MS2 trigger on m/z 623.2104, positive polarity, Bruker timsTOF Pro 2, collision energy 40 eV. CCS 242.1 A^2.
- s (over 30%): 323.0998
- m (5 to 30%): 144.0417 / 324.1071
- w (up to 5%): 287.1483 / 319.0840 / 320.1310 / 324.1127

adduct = [2M+Na]+
formula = C16H16N2O4
smiles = NC(=O)C1(O)CCN(C(=O)c2ccc(-c3ccccc3)o2)C1
